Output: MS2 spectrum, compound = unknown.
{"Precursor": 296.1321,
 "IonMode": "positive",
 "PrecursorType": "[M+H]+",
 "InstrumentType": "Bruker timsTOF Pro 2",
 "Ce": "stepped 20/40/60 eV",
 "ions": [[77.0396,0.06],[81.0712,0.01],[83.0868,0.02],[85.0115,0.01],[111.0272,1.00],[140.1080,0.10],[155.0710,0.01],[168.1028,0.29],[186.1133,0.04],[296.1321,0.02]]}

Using [M+H]+, the arithmetic 296.1321 - 1.0073 gives 295.1248 Da for M.
Elemental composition C15H21NO3S (+2.1 ppm, RDBE 6), picked from 20 formulas within 10 ppm.
Reading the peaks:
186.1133 C9H16NO3+, loss of C6H6S
168.1028 C9H14NO2+, loss of C6H8OS
140.1080 C8H14NO+, loss of C7H8O2S
111.0272 C6H7S+, loss of C9H15NO3
77.0396 C6H5+, loss of C9H17NO3S
Hence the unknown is CC(c1cccs1)N(C)C(=O)C1CCCC(C(=O)O)C1, corresponding to C15H21NO3S.
